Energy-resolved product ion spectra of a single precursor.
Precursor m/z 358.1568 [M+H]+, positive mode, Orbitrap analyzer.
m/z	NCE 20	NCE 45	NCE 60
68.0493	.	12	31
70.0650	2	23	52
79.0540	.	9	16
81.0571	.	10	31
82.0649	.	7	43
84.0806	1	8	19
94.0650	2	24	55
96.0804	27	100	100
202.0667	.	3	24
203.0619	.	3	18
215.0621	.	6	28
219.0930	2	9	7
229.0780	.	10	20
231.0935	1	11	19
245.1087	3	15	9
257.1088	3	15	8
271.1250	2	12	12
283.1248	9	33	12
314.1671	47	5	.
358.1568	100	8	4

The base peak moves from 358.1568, C19H21FN3O3+, at the lowest energy to 96.0804, C6H10N+, at the highest.
FORMULA	C19H20FN3O3
CLASS	Organoheterocyclic compounds > Quinolines and derivatives > Quinoline carboxylic acids
NAME	Danofloxacin
SMILES	C(=O)(O)c1cn(C2CC2)c2cc(N3CC4CC3CN4C)c(F)cc2c1=O
